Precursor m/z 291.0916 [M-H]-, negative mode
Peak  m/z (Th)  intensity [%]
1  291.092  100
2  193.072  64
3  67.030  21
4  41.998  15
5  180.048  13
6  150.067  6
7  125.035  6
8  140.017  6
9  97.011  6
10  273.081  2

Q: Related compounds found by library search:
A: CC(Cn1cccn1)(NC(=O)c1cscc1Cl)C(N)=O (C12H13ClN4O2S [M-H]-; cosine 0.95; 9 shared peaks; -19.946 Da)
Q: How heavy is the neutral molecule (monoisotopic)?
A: 292.0994
Q: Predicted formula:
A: C13H16N4O2S
Q: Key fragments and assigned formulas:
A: 193.072 C8H9N4O2-; 67.030 C3H3N2-; 41.998 CNO-
Q: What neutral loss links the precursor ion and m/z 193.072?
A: C5H6S
Q: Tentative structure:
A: N(C(=O)c1cc(C)cs1)C(C)(Cn1cccn1)C(N)=O
Q: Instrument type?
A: Orbitrap ID-X
Q: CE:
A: 20% (normalized)
